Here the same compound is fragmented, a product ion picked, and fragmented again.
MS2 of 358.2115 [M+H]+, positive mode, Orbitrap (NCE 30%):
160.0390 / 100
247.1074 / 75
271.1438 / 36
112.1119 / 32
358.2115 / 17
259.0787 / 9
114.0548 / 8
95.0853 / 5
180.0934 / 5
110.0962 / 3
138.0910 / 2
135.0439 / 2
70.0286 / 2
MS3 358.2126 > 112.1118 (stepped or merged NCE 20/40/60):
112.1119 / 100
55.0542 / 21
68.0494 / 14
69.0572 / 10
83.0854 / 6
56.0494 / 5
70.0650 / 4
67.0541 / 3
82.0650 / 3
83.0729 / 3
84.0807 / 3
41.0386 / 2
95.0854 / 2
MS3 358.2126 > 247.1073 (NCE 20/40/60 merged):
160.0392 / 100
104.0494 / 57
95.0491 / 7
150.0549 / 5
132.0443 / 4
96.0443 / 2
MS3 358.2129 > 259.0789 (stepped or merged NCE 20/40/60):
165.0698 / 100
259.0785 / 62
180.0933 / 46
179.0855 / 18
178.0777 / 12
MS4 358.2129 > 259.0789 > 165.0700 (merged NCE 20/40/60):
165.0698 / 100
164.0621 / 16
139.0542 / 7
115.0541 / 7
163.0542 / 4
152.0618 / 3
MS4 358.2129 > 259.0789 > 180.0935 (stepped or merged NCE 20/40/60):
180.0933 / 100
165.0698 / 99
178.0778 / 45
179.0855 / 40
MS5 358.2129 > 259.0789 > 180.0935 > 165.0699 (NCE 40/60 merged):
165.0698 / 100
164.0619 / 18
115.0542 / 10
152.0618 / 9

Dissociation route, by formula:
C20H28N3O3+ -(C13H14N2O3)-> C7H14N+
C20H28N3O3+ -(C7H13N)-> C13H15N2O3+
{"formula": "C20H27N3O3", "smiles": "C1COCCN1C(=O)c1ccc(NC(=O)N2CCC(C3CC3)C2)c(C)c1"}
